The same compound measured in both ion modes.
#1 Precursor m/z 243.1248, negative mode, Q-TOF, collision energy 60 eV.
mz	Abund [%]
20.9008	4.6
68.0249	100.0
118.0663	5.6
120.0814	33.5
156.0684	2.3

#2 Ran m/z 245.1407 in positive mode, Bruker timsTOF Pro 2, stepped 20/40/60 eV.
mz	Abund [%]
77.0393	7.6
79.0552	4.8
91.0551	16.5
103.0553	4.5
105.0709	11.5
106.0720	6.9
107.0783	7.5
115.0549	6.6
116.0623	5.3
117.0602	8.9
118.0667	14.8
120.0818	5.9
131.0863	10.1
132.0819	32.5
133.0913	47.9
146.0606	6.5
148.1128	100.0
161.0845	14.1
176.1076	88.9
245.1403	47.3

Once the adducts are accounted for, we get 244.1321 from 243.1248 as [M-H]-, 244.1334 from 245.1407 as [M+H]+.
FORMULA	C13H16N4O
FRAGMENTS	from the [M-H]- precursor, 120.0814 C8H10N-; 118.0663 C8H8N-; 68.0249 C2H2N3-
SMILES	Cc1ccc(NC(=O)C(C)n2cncn2)cc1C
